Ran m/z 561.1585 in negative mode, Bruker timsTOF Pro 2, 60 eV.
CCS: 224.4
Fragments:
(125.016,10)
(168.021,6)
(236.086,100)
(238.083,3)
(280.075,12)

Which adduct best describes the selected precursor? [2M-H]-. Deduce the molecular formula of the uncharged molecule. C14H16ClNO3. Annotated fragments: 280.075 C14H15ClNO3-, 236.086 C13H15ClNO-, 168.021 C8H7ClNO-, 125.016 C7H6Cl-. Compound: 1-(3-chloro-4-methylbenzoyl)piperidine-3-carboxylic acid. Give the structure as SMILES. c1(Cl)cc(C(=O)N2CCCC(C(=O)O)C2)ccc1C.
